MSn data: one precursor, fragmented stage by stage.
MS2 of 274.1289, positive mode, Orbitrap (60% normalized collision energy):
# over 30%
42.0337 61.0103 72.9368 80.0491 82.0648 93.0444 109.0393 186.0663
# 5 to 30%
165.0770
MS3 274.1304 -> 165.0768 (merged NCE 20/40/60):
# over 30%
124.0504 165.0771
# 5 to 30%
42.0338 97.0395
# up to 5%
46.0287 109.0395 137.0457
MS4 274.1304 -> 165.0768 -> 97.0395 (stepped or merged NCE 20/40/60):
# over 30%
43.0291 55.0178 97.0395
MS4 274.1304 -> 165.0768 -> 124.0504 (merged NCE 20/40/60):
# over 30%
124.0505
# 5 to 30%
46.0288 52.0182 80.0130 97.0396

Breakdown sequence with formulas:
C13H16N5O2+ -(C6H7NO)-> C7H9N4O+ -(C2H3N)-> C5H6N3O+
What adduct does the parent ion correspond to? [M+H]+
Neutral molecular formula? C13H15N5O2
Please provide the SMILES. Cc1noc2ncnc(N3CCC4(CNC(=O)C4)C3)c12
